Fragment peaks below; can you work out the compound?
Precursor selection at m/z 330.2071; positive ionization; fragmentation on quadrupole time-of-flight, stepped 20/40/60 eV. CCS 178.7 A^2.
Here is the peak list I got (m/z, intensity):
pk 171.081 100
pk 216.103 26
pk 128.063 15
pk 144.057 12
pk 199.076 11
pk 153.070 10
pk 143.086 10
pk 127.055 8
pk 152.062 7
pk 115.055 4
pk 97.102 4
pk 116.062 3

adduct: [M+H]+
formula: C20H27NO3
smiles: CCC(CC)(CCO)NC(=O)C(C)Oc1cccc2ccccc12
